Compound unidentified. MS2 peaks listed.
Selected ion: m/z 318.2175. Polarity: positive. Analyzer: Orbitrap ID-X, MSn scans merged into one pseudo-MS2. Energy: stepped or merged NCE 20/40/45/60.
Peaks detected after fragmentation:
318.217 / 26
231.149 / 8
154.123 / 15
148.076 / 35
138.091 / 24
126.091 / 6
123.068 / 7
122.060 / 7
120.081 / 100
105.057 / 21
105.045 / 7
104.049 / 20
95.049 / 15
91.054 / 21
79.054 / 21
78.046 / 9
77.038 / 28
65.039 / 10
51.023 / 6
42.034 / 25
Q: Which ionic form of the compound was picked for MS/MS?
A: [M+H]+
Q: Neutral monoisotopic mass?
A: 317.2103
Q: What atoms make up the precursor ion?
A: C18H28N3O2+
Q: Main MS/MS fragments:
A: 148.076 C9H10NO+, 138.091 C8H12NO+, 120.081 C8H10N+, 105.057 C7H7N+, 91.054 C7H7+, 79.054 C6H7+, 77.038 C6H5+, 42.034 C2H4N+
Q: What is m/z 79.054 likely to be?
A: C6H7+
Q: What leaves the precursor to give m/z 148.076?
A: C9H18N2O
Q: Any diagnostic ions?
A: 77.038 = phenyl
Q: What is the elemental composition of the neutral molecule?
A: C18H27N3O2
Q: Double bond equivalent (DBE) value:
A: 7
Q: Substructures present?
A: amide; tertiary amine; aniline nitrogen; benzene ring; morpholine
Q: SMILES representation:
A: CN(C)c1cccc(C(=O)NCC2(N3CCOCC3)CCC2)c1
